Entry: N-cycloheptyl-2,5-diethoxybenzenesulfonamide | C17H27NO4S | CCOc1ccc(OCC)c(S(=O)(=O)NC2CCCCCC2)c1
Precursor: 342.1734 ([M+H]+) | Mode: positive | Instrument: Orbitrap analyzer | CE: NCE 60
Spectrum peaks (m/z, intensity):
MAJOR (above 30% of base peak)	55.054 [C4H7+] / 81.070 [C6H9+] / 91.054 [C7H7+] / 109.064 [C7H9O+] / 129.000 [C5H5O2S+] / 137.060 [C8H9O2+] / 156.995
MODERATE (5-30%)	65.038 [C5H5+] / 68.997 / 79.054 [C6H7+] / 81.033 / 94.041 / 95.049 / 101.005 / 109.028 / 111.044 / 119.049 [C8H7O+] / 125.023 / 139.075 [C8H11O2+]
